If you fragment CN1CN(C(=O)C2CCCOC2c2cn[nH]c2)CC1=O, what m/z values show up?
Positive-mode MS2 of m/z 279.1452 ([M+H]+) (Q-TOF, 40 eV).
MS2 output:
peak_list = [(80.050,40.7),(81.045,100.0),(93.058,23.8),(107.061,70.7),(108.081,29.1),(119.061,32.3),(133.076,26.7),(135.092,63.8)]
CCS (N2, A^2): 172.2
